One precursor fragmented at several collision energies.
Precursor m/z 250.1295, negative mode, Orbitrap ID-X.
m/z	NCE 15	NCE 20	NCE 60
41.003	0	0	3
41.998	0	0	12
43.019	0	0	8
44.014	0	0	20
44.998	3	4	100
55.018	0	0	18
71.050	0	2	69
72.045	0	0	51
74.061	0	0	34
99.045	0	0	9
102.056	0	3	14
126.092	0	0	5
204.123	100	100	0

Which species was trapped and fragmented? [M+HCOO]-. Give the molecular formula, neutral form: C9H19NO4. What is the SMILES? CC(C)(CO)C(O)C(=O)NCCCO.
